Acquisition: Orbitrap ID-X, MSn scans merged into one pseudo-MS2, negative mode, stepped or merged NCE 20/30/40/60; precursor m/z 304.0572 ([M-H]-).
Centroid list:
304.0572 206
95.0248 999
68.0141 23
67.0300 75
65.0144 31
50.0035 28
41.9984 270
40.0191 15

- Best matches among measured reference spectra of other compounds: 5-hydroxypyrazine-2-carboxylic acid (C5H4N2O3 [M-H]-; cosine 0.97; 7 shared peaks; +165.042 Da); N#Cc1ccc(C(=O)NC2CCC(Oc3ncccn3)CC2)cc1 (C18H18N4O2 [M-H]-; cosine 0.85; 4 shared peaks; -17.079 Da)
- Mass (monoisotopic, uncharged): 305.0646
- Suggest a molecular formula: C11H13F2N3O3S
- Groups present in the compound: amide, sulfonamide
- Compound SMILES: O=C(NS(=O)(=O)c1cnccn1)C1CCC(F)(F)CC1
